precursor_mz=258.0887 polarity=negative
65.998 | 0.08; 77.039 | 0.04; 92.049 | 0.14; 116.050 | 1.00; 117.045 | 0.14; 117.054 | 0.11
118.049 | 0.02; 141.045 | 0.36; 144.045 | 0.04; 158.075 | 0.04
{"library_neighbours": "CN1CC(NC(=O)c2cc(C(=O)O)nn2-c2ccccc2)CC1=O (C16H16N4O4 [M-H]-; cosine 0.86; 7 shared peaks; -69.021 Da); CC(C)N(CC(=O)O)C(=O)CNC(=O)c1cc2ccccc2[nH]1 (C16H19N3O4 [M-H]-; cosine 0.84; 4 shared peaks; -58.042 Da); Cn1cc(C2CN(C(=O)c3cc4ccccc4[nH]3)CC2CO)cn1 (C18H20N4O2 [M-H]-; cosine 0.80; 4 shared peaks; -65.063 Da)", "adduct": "[M-H]-", "neutral_mass": "259.0957", "candidate_formulas": "C13H13N3O3 (+1.1 ppm), C11H15F2N3S (+1.9 ppm), C7H15F2N3O5 (-7.7 ppm); 21 CHNOPSFCl formulas within 10 ppm", "formula": "C13H13N3O3", "fragments": "141.045 C9H5N2-; 77.039 C6H5-; 65.998 C3NO-", "smiles": "Cc1nn(-c2ccccc2)cc1C(=O)NCC(=O)O", "instrument": "Bruker timsTOF Pro 2", "collision_energy": "60 eV", "ccs": "169.5"}
